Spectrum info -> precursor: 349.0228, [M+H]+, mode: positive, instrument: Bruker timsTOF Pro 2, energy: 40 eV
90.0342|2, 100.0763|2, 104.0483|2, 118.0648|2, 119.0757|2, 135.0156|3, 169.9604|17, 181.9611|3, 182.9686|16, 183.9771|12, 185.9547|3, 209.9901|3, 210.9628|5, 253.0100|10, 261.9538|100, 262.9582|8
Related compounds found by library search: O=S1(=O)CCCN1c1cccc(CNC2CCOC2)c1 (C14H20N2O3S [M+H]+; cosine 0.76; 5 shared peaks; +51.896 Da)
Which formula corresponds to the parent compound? C12H17BrN2O3S
Top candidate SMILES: CC(C)(CNc1c(Br)cccc1S(C)(=O)=O)C(N)=O
Compound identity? 3-[(2-bromo-6-methanesulfonylphenyl)amino]-2,2-dimethylpropanamide
